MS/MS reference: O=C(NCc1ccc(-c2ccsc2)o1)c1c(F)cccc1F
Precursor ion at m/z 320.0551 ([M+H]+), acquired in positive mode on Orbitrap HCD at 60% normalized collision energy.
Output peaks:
S [> 30 %]: 91.054, 163.021 [C9H7OS+]. M [5–30 %]: 110.990, 134.018 [C8H6S+], 135.026 [C8H7S+]. W [≤ 5 %]: 65.038 [C5H5+].
